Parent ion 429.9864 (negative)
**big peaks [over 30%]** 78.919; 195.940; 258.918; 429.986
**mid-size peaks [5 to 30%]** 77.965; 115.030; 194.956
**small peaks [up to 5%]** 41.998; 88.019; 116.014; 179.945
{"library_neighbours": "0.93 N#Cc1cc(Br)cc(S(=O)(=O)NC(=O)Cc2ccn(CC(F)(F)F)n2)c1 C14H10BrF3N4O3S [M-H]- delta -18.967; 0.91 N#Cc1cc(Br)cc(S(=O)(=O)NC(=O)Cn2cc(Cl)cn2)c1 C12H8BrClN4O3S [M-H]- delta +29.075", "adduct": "[M-H]-", "formula": "C18H14BrN3O3S", "precursor_ion": "C18H13BrN3O3S-", "fragments": "258.918 C7H4BrN2O2S-, 78.919 Br-, 77.965 NO2S-", "diagnostic_ions": "78.919 = bromide; 41.998 = cyanate", "smiles": "Cc1cccc2c(CC(=O)NS(=O)(=O)c3cc(Br)cc(C#N)c3)c[nH]c12", "instrument": "Orbitrap ID-X, MSn scans merged into one pseudo-MS2", "collision_energy": "NCE 20/40/45/60 merged"}
